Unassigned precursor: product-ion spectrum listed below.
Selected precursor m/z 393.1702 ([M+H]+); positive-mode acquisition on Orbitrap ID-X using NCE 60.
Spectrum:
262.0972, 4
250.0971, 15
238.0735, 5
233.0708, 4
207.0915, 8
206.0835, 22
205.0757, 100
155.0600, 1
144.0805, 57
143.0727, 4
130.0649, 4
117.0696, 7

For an [M+H]+ ion, the uncharged species has mass 393.1702 - 1.0073 = 392.1629 Da.
Mass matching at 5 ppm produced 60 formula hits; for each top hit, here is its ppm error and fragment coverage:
C15H18F2N10O -1.0 ppm, 96%
C20H20F4N4 +1.3 ppm, 88%
C25H20N4O -2.0 ppm, 98%
C11H25N10O2PS +2.3 ppm, 98%
Rather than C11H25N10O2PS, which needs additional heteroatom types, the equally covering C25H20N4O is selected (-2.0 ppm, RDBE 18).
Peak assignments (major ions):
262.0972 C16H12N3O+, loss of C9H9N
250.0971 C15H12N3O+, loss of C10H9N
207.0915 C14H11N2+, loss of C11H10N2O
206.0835 C14H10N2+, loss of C11H11N2O
205.0757 C14H9N2+, loss of C11H12N2O
144.0805 C10H10N+, loss of C15H11N3O
143.0727 C10H9N+, loss of C15H12N3O
Compound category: Quinolines and derivatives / Quinoline carboxamides
Spectrum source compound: N(CCc1c[nH]c2ccccc12)C(=O)c1cc(-c2ccccn2)nc2ccccc12, C25H20N4O.
